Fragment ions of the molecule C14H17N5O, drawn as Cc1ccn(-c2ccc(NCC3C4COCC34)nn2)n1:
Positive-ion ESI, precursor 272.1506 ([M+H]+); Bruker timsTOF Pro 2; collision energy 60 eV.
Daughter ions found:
mz,intensity,formula
67.029,18,C3H3N2+
77.039,100,C6H5+
79.029,25,C4H3N2+
79.054,20,C6H7+
81.045,26,C4H5N2+
83.060,23,C4H7N2+
94.040,15,C4H4N3+
105.045,14,C6H5N2+
119.049,14,
132.056,21,
133.064,20,
135.067,18,
